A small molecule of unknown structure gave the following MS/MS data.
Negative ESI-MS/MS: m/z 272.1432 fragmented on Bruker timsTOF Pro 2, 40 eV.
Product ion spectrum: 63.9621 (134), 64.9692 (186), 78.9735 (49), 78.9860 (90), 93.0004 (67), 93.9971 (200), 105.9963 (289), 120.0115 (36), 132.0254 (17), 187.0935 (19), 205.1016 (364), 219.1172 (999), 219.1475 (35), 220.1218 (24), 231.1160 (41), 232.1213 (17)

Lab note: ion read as [M-H]-, so M = 272.1432 + 1.0073 = 273.1505 Da.
Tolerance 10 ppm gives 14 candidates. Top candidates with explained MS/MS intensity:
C12H23N3O2S -2.3 ppm, 97%
C10H17F2N7 -3.2 ppm, 59%
C14H24ClNO2 +3.4 ppm, 66%
C13H24NO3P +4.0 ppm, 81%
C10H22F3N3S +6.7 ppm, 69%
For C12H23N3O2S, m/z 64.9692 corresponds to HO2S-; C13H24NO3P offers no such fragment.
C12H23N3O2S (-2.3 ppm, RDBE 3) gives the best fit to the product ions.
Main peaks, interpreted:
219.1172 C9H19N2O2S-, loss of C3H3N
205.1016 C8H17N2O2S-, loss of C4H5N
105.9963 C2H4NO2S-, loss of C10H18N2
93.9971 CH4NO2S-, loss of C11H18N2
64.9692 HO2S-, loss of C12H21N3
The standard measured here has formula C12H23N3O2S and structure CC(CN1CCCCC1)NS(=O)(=O)CCCC#N.
